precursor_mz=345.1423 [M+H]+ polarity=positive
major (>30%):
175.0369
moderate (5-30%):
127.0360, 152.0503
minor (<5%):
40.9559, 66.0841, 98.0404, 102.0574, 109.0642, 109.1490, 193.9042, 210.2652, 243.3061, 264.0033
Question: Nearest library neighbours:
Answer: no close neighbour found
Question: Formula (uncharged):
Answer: C16H19F3N2O3
Question: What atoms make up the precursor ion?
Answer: C16H20F3N2O3+
Question: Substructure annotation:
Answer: amide; lactam; benzene ring; trifluoromethyl
Question: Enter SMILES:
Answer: O=C(NCc1ccc(OC(C)C)cc1C(F)(F)F)C1CCC(=O)N1
Question: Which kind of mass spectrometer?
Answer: Bruker timsTOF Pro 2
Question: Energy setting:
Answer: 60 eV
